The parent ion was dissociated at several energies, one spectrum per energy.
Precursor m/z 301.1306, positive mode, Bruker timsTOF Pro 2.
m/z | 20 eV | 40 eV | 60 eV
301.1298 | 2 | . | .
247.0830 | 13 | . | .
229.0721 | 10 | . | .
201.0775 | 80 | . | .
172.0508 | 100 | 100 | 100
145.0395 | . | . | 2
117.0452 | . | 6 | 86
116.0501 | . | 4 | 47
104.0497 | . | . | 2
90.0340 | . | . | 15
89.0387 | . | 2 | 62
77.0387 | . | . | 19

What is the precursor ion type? [M+H]+
What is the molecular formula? C15H16N4O3
Structure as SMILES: O(CC1CC1)C(=O)CNC(=O)c1cnn(-c2ccccc2)n1
Known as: cyclopropylmethyl 2-[(2-phenyl-2H-1,2,3-triazol-4-yl)formamido]acetate
